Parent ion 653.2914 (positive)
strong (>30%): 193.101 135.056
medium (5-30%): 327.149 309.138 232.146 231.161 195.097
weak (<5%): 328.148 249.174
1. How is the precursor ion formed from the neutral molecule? [2M+H]+
2. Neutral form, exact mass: 326.1413
3. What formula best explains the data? C14H22N4O3S
4. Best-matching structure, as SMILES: CS(=O)(=O)NCC1CCCCN1C(=O)c1n[nH]c2c1CCC2
5. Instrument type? Bruker timsTOF Pro 2
6. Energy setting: 60 eV
7. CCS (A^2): 239.4
